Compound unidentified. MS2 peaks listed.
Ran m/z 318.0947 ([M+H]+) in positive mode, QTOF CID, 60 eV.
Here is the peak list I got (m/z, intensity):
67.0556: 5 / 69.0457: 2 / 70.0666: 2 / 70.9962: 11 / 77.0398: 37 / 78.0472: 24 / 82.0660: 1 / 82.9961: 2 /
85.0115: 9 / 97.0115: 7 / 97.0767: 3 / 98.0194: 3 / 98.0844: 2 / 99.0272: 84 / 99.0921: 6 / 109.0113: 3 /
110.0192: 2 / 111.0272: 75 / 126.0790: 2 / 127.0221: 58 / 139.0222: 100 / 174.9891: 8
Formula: C12H19N3O3S2
Smiles: Cc1cc(C)c(S(=O)(=O)N2CCCN(C(N)=O)CC2)s1
